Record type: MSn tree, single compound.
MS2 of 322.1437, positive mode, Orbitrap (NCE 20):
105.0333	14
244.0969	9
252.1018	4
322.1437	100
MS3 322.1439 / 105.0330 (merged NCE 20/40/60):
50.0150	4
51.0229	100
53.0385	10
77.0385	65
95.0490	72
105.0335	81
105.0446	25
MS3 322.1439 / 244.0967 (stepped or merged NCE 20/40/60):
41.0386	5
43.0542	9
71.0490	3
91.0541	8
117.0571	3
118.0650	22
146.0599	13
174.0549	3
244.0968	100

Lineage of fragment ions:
C20H20NO3+, minus C13H15NO2 gives C7H5O+
C20H20NO3+, minus C6H6 gives C14H14NO3+
1. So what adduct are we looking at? [M+H]+
2. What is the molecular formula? C20H19NO3
3. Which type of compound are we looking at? Organooxygen compounds
4. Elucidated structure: Cc1c(C(=O)c2ccccc2)oc2cc(NC(=O)C(C)C)ccc12
